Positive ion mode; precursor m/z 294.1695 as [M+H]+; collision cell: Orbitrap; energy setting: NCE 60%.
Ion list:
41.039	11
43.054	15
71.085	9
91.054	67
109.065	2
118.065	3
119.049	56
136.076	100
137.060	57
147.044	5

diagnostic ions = 136.076 = tyrosine immonium; 91.054 = benzyl/tropylium
formula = C16H23NO4
rdbe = 6
smiles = CCCCCC(=O)NC(Cc1ccc(O)cc1)C(=O)OC
name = Defensamide
